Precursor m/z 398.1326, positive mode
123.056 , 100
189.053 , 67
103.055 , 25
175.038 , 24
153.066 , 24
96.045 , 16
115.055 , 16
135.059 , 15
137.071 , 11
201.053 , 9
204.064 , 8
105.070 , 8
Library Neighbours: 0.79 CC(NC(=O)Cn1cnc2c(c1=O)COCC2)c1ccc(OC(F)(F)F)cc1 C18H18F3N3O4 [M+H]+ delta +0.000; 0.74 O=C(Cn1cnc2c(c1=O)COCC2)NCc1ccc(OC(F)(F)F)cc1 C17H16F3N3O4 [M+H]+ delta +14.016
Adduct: [M+H]+
Formula: C18H18F3N3O4
Precursor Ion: C18H19F3N3O4+
Fragments: 204.064 C9H9F3NO+, 189.053 C9H8F3O+, 175.038 C8H6F3O+, 153.066 C7H9N2O2+, 137.071 C7H9N2O+, 105.070 C8H9+
Groups: amide, benzene ring, pyrimidine, trifluoromethyl
Smiles: O=C(Cn1cnc2c(c1=O)COCC2)NCCc1ccc(OC(F)(F)F)cc1
Instrument: Bruker timsTOF Pro 2
Collision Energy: 60 eV
Ccs: 180.7
